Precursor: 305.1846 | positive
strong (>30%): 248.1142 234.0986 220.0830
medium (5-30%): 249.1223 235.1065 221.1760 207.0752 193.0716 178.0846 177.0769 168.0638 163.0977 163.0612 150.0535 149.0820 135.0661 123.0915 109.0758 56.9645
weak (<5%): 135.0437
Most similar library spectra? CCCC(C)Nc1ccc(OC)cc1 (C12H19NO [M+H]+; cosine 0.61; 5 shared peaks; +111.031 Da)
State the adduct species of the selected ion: [M]+
Which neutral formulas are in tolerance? C15H23N5O2 (-0.1 ppm), C12H24FN5O3 (-3.8 ppm), C14H27NO6 (+4.3 ppm); 6 CHNOPSFCl formulas within 5 ppm
Elemental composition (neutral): C15H23N5O2
Calculated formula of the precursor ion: C15H23N5O2+
Annotate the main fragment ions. 248.1142 C11H14N5O2+; 235.1065 C10H13N5O2+; 234.0986 C10H12N5O2+; 220.0830 C9H10N5O2+; 207.0752 C8H9N5O2+; 163.0977 C8H11N4+; 163.0612 C7H7N4O+; 149.0820 C7H9N4+
Enter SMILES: C1CCN(CCCCC)c2nc3c(c(=O)n(C)c(=O)n3C)n21
MS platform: Orbitrap ID-X
Energy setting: 60% (normalized)
